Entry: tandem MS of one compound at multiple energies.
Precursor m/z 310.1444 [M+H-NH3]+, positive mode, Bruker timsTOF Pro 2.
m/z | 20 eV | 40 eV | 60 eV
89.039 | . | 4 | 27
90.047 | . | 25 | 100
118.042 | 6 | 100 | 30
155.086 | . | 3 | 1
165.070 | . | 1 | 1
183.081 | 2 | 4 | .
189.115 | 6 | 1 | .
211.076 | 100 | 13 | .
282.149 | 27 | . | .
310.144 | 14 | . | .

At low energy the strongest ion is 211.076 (C14H11O2+), but at high energy 90.047 (C7H6+) outgrows it.
MS2 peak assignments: 282.149 C18H20NO2+; 211.076 C14H11O2+; 118.042 C8H6O+; 90.047 C7H6+; 89.039 C7H5+
Determine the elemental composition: C19H22N2O3
Please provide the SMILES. CC(C)(CNC(=O)c1ccc(COc2ccccc2)cc1)C(N)=O
